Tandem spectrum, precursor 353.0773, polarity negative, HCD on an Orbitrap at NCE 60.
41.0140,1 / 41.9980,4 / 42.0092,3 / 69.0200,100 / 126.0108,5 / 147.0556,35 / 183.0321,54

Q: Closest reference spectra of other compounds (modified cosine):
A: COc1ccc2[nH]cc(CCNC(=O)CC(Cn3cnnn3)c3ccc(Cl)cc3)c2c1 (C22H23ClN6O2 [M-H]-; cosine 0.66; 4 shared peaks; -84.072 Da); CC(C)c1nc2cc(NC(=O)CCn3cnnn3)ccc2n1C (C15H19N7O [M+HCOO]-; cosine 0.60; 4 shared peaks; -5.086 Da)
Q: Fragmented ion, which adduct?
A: [M+HCOO]-
Q: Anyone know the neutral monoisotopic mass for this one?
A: 308.0789
Q: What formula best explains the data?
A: C12H13ClN6O2
Q: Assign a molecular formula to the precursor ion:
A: C13H14ClN6O4-
Q: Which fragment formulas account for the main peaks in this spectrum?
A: 69.0200 CHN4-; 41.9980 CNO-
Q: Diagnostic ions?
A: 41.9980 = cyanate
Q: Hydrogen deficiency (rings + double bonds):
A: 9
Q: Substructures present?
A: amide; benzene ring; aryl chloride
Q: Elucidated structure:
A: CNC(=O)c1cc(NC(=O)CCn2cnnn2)ccc1Cl
